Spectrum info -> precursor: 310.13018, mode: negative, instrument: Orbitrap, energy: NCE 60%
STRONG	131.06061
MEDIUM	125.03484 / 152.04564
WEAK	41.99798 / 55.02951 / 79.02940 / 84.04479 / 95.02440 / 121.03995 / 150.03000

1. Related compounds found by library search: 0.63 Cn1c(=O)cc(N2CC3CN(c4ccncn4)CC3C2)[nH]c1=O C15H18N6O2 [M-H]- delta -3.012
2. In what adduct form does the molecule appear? [M-H]-
3. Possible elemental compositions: C11H17F4N5O (+1.7 ppm), C12H22FNO7 (-1.8 ppm), C16H17N5O2 (-2.5 ppm); 13 CHNOPSFCl formulas within 5 ppm
4. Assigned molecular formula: C16H17N5O2
5. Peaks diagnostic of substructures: 41.99798 = cyanate
6. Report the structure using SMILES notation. Cc1nc2ccccc2n1C1CN(c2cc(=O)n(C)c(=O)[nH]2)C1
